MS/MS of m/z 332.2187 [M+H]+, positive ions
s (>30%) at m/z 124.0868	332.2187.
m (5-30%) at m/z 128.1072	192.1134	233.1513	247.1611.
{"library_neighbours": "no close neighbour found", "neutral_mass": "331.2121", "candidate_formulas": "C21H27F2N (+0.8 ppm), C16H25N7O (-1.9 ppm), C15H29N3O5 (+2.1 ppm), C18H34ClNS (+4.2 ppm); 7 CHNOPSFCl formulas within 5 ppm", "formula": "C16H25N7O", "precursor_ion": "C16H26N7O+", "smiles": "CCn1nc(C)c(CNCC2CCC(c3nc(C4CC4)n[nH]3)O2)n1", "instrument": "Orbitrap ID-X", "collision_energy": "NCE 20%"}
